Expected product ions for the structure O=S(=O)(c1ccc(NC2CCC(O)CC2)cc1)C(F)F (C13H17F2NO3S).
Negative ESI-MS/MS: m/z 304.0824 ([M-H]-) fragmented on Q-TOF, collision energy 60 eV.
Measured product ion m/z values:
91.043 | 93
102.035 | 24
107.038 | 12
116.049 | 11
117.059 | 100
118.030 | 17
118.066 | 52
120.045 | 4
130.066 | 12
131.074 | 57
132.044 | 12
133.054 | 14
134.061 | 9
146.062 | 48
155.006 | 6
182.027 | 12
